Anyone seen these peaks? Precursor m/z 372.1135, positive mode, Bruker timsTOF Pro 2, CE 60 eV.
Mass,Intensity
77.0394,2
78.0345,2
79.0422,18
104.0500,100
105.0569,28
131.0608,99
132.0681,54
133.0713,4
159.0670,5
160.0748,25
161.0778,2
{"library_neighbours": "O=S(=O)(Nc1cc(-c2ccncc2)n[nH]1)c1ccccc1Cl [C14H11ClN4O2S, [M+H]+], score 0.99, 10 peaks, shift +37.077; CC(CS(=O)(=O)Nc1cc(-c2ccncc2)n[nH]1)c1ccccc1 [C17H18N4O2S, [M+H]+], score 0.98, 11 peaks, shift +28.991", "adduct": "[M+H]+", "candidate_formulas": "C17H17N5O3S (+2.7 ppm), C9H18F5N5O3S (+3.2 ppm), C13H17N5O8 (-4.0 ppm); 114 CHNOPSFCl formulas within 10 ppm", "formula": "C17H17N5O3S", "diagnostic_ions": "77.0394 = phenyl", "smiles": "CCC(=O)Nc1ccc(S(=O)(=O)Nc2cc(-c3ccncc3)n[nH]2)cc1", "name": "N-(4-{[3-(pyridin-4-yl)-1H-pyrazol-5-yl]sulfamoyl}phenyl)propanamide"}
